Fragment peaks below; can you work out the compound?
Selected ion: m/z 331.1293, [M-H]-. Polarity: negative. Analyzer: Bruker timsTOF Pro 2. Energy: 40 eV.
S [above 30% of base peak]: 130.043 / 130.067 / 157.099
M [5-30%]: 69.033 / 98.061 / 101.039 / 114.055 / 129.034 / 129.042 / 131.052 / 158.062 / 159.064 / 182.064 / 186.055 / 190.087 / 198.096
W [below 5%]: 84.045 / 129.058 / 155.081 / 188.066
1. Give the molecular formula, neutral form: C17H20N2O5
2. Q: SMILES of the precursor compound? O1CCN(Cc2ccc3oc(C(=O)O)cc3c2)CC1CNC(C)=O
